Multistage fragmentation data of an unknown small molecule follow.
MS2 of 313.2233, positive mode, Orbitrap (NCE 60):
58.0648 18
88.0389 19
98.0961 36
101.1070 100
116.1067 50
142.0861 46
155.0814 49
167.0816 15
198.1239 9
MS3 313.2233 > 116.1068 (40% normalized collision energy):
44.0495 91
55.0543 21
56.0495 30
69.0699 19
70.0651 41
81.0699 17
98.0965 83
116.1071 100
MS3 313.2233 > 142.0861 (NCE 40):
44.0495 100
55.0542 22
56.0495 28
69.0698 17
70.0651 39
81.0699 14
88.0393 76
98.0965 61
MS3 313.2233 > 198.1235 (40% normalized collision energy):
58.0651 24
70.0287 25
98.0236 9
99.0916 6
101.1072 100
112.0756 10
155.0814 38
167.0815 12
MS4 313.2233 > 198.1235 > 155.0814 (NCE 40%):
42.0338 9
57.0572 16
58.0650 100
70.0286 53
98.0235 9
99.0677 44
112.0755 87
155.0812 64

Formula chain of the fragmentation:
C15H29N4O3+ -(C9H15N3O2)-> C6H14NO+
C15H29N4O3+ -(C8H17N3O)-> C7H12NO2+
C15H29N4O3+ -(C6H13NO)-> C9H16N3O2+ -(C2H5N)-> C7H11N2O2+
Ion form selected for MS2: [M+H]+. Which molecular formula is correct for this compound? C15H28N4O3. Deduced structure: CN1CCN(C(=O)CCNC(=O)N2CCCC(CO)C2)CC1.
